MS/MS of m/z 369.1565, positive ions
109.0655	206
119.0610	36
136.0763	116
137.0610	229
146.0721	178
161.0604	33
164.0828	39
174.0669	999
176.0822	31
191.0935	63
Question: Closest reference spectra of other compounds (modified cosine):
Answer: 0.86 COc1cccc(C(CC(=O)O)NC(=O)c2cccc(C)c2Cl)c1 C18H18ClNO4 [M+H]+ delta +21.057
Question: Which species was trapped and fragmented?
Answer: [M+H]+
Question: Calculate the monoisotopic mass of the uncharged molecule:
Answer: 368.1485
Question: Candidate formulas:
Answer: C16H29FO4S2 (+0.3 ppm), C19H20N4O4 (+2.1 ppm), C17H17FN8O (-4.6 ppm); 84 CHNOPSFCl formulas within 10 ppm
Question: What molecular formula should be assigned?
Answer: C19H20N4O4
Question: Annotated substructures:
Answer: carboxylic acid, amide, methoxy, benzene ring, pyrazole, pyrimidine
Question: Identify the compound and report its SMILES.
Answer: COc1cccc(C(CC(=O)O)NC(=O)c2cnc3cc(C)nn3c2C)c1
Question: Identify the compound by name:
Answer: 3-({2,7-dimethylpyrazolo[1,5-a]pyrimidin-6-yl}formamido)-3-(3-methoxyphenyl)propanoic acid
Question: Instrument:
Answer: Bruker timsTOF Pro 2
Question: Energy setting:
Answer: 40 eV
Question: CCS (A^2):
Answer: 194.4
